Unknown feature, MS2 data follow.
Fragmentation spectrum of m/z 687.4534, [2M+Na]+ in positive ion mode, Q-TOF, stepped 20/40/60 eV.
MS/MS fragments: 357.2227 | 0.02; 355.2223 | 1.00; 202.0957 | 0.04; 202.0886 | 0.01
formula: C17H28N6O
rdbe: 7
name: 1-[1-(3,5-dimethyl-1H-pyrazol-1-yl)propan-2-yl]-3-[(1-methyl-1H-pyrazol-4-yl)methyl]-3-propylurea
smiles: CCCN(Cc1cnn(C)c1)C(=O)NC(C)Cn1nc(C)cc1C
